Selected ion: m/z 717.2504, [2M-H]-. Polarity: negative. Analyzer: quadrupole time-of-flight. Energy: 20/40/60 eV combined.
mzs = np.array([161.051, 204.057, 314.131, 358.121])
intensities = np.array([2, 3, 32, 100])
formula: C18H18FN3O4
fragments: 358.121 C18H17FN3O4-; 314.131 C17H17FN3O2-
name: (3aS,7aS)-2-[5-(4-fluorophenyl)-1H-pyrazole-3-carbonyl]-octahydropyrano[3,4-c]pyrrole-7a-carboxylic acid
smiles: O=C(c1cc(-c2ccc(F)cc2)[nH]n1)N1CC2COCCC2(C(=O)O)C1
